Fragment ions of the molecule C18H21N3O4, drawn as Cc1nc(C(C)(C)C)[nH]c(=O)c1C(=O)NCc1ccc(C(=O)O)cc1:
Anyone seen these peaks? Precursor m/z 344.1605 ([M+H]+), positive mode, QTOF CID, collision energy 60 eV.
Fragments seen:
moz = np.array([193.098,178.074,163.050,135.045,125.108,122.084,110.061,110.025,107.050,89.039,84.082,84.045,79.055,77.039,68.998])
height = np.array([20.3,3.5,3.9,23.8,22.5,9.0,5.1,8.3,100.0,2.4,66.8,2.1,6.9,20.3,3.3])
